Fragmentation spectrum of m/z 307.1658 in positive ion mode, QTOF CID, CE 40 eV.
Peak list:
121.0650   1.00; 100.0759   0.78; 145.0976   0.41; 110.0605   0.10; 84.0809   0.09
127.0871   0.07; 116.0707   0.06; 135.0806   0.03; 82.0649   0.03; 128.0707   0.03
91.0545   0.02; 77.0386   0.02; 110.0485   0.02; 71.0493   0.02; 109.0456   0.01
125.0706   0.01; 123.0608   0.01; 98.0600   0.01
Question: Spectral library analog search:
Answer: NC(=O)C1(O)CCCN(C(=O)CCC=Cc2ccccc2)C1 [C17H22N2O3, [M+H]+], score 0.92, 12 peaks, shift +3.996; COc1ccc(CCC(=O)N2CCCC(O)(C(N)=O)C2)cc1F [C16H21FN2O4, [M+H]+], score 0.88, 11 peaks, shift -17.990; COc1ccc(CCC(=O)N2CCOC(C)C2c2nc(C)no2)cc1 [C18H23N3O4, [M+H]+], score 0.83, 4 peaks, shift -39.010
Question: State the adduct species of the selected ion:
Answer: [M+H]+
Question: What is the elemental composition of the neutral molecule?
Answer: C16H22N2O4
Question: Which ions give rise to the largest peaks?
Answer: 145.0976 C6H13N2O2+, 127.0871 C6H11N2O+, 121.0650 C8H9O+, 116.0707 C5H10NO2+, 110.0605 C6H8NO+, 100.0759 C5H10NO+, 84.0809 C5H10N+
Question: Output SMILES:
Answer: COc1ccc(CCC(=O)N2CCCC(O)(C(N)=O)C2)cc1
